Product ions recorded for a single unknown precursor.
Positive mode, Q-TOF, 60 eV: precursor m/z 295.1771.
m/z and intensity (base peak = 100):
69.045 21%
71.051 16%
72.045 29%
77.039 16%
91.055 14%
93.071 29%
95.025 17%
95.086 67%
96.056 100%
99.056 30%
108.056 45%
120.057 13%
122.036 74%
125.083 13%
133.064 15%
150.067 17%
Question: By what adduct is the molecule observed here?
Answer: [M+H]+
Question: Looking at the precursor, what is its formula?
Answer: C14H23N4O3+
Question: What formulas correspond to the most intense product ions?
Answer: 122.036 C5H4N3O+, 108.056 C5H6N3+, 96.056 C4H6N3+, 95.086 C7H11+, 95.025 C4H3N2O+, 93.071 C7H9+, 72.045 C3H6NO+, 69.045 C3H5N2+
Question: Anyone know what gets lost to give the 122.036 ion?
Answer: C9H19NO2
Question: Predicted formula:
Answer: C14H22N4O3
Question: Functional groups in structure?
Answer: amide, pyrazole
Question: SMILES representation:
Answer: C(=O)(Cn1cc(NC(=O)C2CCCOC2CC)cn1)NC
